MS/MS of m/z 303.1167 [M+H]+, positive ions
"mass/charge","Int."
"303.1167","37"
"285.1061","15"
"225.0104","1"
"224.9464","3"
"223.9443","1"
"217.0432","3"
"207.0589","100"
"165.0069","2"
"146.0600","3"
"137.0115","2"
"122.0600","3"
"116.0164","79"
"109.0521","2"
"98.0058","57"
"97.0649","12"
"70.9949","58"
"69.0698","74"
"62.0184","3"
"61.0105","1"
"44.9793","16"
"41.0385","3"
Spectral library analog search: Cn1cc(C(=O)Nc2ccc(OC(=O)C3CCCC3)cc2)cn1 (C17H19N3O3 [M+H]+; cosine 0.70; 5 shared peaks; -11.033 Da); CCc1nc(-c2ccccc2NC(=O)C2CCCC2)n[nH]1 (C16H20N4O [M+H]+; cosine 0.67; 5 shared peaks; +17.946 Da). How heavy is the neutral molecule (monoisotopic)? 302.1089. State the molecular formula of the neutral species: C16H18N2O2S. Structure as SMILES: O=C(Nc1cccc(OCc2cscn2)c1)C1CCCC1. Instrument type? Orbitrap ID-X, MSn scans merged into one pseudo-MS2. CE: NCE 20/30/40/60 merged.
